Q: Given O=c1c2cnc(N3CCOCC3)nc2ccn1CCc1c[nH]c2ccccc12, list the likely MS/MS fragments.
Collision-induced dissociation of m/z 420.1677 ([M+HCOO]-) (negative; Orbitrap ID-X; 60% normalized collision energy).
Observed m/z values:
44.998 -> I=16, 162.031 -> I=5, 187.062 -> I=3
201.078 -> I=7, 213.078 -> I=5, 231.089 -> I=100
